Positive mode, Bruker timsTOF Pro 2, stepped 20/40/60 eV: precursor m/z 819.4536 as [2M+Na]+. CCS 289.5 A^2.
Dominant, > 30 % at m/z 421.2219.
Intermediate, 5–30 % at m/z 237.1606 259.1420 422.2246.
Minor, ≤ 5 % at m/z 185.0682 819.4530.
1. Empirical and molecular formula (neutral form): C22H30N4O3
2. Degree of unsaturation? 10
3. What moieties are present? amide; secondary amine; benzene ring; piperidine
4. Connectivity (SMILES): CCOc1ccc(-c2noc(CCC(=O)N3CCC4(CCNCC4)CC3)n2)cc1
